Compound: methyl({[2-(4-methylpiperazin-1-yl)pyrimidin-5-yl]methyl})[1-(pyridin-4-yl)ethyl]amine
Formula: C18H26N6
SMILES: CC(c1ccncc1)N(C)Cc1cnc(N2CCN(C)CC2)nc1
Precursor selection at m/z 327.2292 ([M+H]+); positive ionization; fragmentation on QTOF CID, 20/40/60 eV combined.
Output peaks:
BIG PEAKS: [136.087 [C7H10N3+] 191.130 [C10H15N4+] 193.145 [C10H17N4+] 327.230 [C18H27N6+]]
MID-SIZE PEAKS: [80.050 [C5H6N+] 84.082 [C5H10N+] 98.084 [C5H10N2+] 106.064 [C7H8N+] 107.061 [C6H7N2+] 122.072 [C6H8N3+] 134.072 [C7H8N3+] 135.079 [C7H9N3+] 148.088 [C8H10N3+] 149.105 162.103 [C9H12N3+]]
SMALL PEAKS: [94.065 [C6H8N+] 121.076 [C7H9N2+] 150.103 [C8H12N3+] 163.101 270.171 [C15H20N5+]]
CCS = 169.4
